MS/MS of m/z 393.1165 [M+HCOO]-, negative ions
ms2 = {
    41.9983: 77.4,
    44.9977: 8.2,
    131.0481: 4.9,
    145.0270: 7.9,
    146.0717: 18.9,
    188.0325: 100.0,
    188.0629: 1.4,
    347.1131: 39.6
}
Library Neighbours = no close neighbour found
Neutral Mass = 348.1198
Formula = C17H15F3N4O
Fragments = 188.0325 C8H5F3NO-; 146.0717 C8H8N3-; 145.0270 C7H4F3-; 131.0481 C7H5N3-; 41.9983 CNO-
Diagnostic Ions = 41.9983 = cyanate
Smiles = O=C(NCCc1nc2cccnc2n1C)c1ccc(C(F)(F)F)cc1
Name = N-(2-{3-METHYL-3H-IMIDAZO[4,5-B]PYRIDIN-2-YL}ETHYL)-4-(TRIFLUOROMETHYL)BENZAMIDE
Instrument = Orbitrap ID-X, MSn scans merged into one pseudo-MS2
Collision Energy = NCE 15/20/40/60 merged
